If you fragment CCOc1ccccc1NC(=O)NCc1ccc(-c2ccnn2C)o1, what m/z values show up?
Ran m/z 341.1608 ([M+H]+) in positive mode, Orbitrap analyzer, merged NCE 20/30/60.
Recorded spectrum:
106.065  5.8 C7H8N+
120.068  3.2 C7H8N2+
133.076  8.7 C8H9N2+
138.091  6.6 C8H12NO+
147.055  9.3 C8H7N2O+
148.063  6.6 C8H8N2O+
149.071  33.4 C8H9N2O+
161.071  100.0 C9H9N2O+
162.079  4.7 C9H10N2O+
178.098  3.4 C9H12N3O+
204.077  45.1 C10H10N3O2+
341.160  51.7 C18H21N4O3+
